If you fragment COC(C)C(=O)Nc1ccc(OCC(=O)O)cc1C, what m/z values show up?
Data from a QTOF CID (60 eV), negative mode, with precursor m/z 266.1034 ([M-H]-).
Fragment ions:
[78.0351,8%]
[92.0500,7%]
[106.0295,12%]
[107.0498,36%]
[118.0313,6%]
[118.0420,5%]
[120.0452,10%]
[121.0537,77%]
[132.0452,9%]
[132.0574,6%]
[133.0662,100%]
[134.0250,37%]
[146.0256,30%]
[148.0406,15%]
[160.0398,16%]
[161.0491,12%]
